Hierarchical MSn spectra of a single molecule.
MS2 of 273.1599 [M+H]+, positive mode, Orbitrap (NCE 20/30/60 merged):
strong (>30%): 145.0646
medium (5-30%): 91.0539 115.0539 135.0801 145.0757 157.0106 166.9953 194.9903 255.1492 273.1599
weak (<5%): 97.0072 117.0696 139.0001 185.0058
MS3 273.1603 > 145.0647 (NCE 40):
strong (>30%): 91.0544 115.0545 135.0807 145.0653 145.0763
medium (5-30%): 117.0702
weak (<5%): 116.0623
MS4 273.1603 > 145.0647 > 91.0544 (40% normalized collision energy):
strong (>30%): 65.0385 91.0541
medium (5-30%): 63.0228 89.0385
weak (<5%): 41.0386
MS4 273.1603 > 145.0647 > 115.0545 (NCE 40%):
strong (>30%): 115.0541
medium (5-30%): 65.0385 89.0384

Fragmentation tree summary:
C16H21N2O2+ -(C6H12N2O)-> C10H9O+ -(C3H2O)-> C7H7+
C16H21N2O2+ -(C6H12N2O)-> C10H9O+ -(CH2O)-> C9H7+
{"formula": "C16H20N2O2", "smiles": "O=C(NC1CCCCNC1=O)c1ccc2c(c1)CCC2"}
